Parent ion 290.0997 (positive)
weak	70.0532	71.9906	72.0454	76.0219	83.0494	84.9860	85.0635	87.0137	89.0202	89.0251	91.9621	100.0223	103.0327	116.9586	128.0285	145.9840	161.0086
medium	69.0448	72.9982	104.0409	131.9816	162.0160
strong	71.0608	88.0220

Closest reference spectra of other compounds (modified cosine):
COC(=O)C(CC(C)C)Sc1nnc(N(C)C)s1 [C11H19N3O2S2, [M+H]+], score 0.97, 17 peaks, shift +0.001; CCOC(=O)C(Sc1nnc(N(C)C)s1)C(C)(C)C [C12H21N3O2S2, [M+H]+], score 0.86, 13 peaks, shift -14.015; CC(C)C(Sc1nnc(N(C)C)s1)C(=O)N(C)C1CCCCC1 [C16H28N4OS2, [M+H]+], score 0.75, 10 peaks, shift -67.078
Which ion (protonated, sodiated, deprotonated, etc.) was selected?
[M+H]+
Candidate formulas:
C8H20NO8P (-0.8 ppm), C11H19N3O2S2 (+1.9 ppm), C10H15F4NO4 (-4.5 ppm), C19H12FNO (+7.4 ppm), C15H15NO5 (-9.0 ppm); 37 CHNOPSFCl formulas within 10 ppm
Give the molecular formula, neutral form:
C11H19N3O2S2
Precursor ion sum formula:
C11H20N3O2S2+
Assign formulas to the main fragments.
162.0160 C4H8N3S2+
Propose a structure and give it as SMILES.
N(C)(C)c1nnc(SC(CCC)C(=O)OCC)s1
Which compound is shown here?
ethyl 2-{[5-(dimethylamino)-1,3,4-thiadiazol-2-yl]sulfanyl}pentanoate
MS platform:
Bruker timsTOF Pro 2
Which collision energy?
60 eV
CCS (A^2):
164.1
